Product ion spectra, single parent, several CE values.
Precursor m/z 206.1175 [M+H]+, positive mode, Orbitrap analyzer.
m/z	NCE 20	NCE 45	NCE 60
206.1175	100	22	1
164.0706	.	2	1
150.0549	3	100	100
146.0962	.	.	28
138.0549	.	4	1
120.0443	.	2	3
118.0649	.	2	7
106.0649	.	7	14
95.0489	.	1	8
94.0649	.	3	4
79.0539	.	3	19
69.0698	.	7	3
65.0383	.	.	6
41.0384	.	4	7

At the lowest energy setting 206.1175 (C12H16NO2+) is the base peak; at the highest, 150.0549 (C8H8NO2+) is.
- So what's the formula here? C12H15NO2
- Can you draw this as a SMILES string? O=C(O)c1ccc(N2CCCCC2)cc1
